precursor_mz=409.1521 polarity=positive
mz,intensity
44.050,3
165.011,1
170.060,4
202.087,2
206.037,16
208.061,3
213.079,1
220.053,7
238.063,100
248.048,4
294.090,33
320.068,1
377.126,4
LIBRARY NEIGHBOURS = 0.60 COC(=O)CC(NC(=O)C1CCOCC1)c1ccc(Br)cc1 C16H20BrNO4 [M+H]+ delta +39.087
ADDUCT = [M+H]+
CANDIDATE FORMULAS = C20H25ClN2O5 (-0.9 ppm), C12H27Cl2FN6O4 (-1.6 ppm), C20H28Cl2F2O2 (+3.4 ppm), C16H32ClF2O3PS (-4.4 ppm); 86 CHNOPSFCl formulas within 5 ppm
FORMULA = C20H25ClN2O5
FRAGMENTS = 294.090 C15H17ClNO3+; 238.063 C12H13ClNO2+; 206.037 C11H9ClNO+
RDBE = 9
SMILES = O(CC)C(=O)C1=C(COCCN)NC(C)=C(C(=O)OC)C1c1ccccc1Cl
NAME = Levamlodipine
INSTRUMENT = Orbitrap ID-X
COLLISION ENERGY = NCE 20
